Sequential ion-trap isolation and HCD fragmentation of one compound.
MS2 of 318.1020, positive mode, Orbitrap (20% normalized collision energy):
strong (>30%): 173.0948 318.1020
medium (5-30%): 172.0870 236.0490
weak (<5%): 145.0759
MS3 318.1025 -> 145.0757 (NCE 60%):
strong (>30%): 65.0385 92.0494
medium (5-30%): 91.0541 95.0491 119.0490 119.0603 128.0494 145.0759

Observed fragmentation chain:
C14H16N5O2S+ -(C5H7N3O2S)-> C9H9N2+
ADDUCT	[M+H]+
FORMULA	C14H15N5O2S
SMILES	Cc1cc(NS(=O)(=O)c2cnn(C)c2)n(-c2ccccc2)n1
